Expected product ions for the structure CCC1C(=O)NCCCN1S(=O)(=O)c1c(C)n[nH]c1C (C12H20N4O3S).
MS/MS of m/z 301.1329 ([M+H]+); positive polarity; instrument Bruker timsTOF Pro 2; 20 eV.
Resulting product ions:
72.0804 = 11 <C4H10N+> / 97.0758 = 4 <C5H9N2+> / 125.1074 = 17 <C7H13N2+> / 143.1180 = 3 <C7H15N2O+> / 159.0226 = 46 <C5H7N2O2S+> /
161.0176 = 3 / 177.0698 = 41 <C6H13N2O2S+> / 230.0962 = 61 <C9H16N3O2S+> / 232.0939 = 6 / 273.1383 = 100 <C11H21N4O2S+> /
301.1352 = 3 <C12H21N4O3S+>
CCS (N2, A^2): 164.1
